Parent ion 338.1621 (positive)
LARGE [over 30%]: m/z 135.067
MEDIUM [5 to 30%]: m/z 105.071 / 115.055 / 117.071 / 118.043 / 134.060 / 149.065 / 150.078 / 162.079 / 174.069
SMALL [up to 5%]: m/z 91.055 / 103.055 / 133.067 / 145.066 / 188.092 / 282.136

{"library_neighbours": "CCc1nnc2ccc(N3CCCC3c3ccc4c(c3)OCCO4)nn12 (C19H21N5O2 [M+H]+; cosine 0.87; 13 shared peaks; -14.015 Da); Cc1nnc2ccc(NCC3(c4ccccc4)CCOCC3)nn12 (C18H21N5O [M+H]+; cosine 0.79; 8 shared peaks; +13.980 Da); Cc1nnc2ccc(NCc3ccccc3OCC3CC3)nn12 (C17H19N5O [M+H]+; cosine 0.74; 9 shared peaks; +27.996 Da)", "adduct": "[M+H]+", "formula": "C18H19N5O2", "fragments": "162.079 C7H8N5+, 135.067 C6H7N4+, 134.060 C8H8NO+", "diagnostic_ions": "91.055 = benzyl/tropylium", "smiles": "c1(N2CCCC2c2ccc3c(c2)OCCO3)ccc2nnc(C)n2n1", "name": "2-(2,3-dihydro-1,4-benzodioxin-6-yl)-1-{3-methyl-[1,2,4]triazolo[4,3-b]pyridazin-6-yl}pyrrolidine", "instrument": "Bruker timsTOF Pro 2", "collision_energy": "60 eV", "ccs": "183.0"}
